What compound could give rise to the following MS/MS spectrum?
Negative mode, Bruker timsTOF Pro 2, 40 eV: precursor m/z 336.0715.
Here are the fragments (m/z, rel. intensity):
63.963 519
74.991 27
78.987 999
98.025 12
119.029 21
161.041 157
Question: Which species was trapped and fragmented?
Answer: [M-H]-
Question: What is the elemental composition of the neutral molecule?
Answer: C16H16FNO4S
Question: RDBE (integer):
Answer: 9
Question: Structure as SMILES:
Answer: CC1(NC(=O)c2ccc(-c3ccc(F)cc3)o2)CCS(=O)(=O)C1
